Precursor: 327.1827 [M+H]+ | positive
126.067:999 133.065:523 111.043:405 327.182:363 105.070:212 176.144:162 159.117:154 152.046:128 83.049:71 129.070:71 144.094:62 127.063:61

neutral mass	326.1743
candidate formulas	C12H24F2N4O4 (-3.5 ppm), C18H22N4O2 (+3.5 ppm), C11H27FN6S2 (+9.7 ppm); 31 CHNOPSFCl formulas within 10 ppm
formula	C18H22N4O2
fragments	176.144 C12H18N+, 159.117 C12H15+, 152.046 C6H6N3O2+, 144.094 C11H12+, 129.070 C10H9+, 126.067 C5H8N3O+, 105.070 C8H9+, 83.049 C5H7O+
smiles	c1ccc(C)c(C)c1C1CCCN1C(=O)Nc1ncncc1OC
instrument	Bruker timsTOF Pro 2
collision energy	stepped 20/40/60 eV
ccs	177.9
